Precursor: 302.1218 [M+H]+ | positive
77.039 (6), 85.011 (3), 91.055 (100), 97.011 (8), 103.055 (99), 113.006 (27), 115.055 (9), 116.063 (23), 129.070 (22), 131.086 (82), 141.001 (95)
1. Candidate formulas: C8H21FN5O2PS (+2.5 ppm), C17H19NO2S (+2.9 ppm), C14H18ClF2N3 (-4.0 ppm), C10H20FNO8 (-9.2 ppm), C14H15N5O3 (-9.8 ppm); 35 CHNOPSFCl formulas within 10 ppm
2. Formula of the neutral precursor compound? C17H19NO2S
3. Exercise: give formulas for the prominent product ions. 141.001 C6H5O2S+; 131.086 C10H11+; 129.070 C10H9+; 116.063 C9H8+; 115.055 C9H7+; 113.006 C5H5OS+; 103.055 C8H7+; 91.055 C7H7+
4. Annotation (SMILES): CN(Cc1ccc(C(=O)O)s1)CC1(c2ccccc2)CC1
5. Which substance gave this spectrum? 5-({methyl[(1-phenylcyclopropyl)methyl]amino}methyl)thiophene-2-carboxylic acid
6. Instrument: Bruker timsTOF Pro 2
7. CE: 40 eV
8. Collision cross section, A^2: 167.9
